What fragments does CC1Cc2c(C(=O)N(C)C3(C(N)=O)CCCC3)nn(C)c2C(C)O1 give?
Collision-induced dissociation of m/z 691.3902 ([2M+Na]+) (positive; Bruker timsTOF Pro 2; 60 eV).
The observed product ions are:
174.101 7
232.107 3
233.090 10
357.190 100
Collision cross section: 261.1
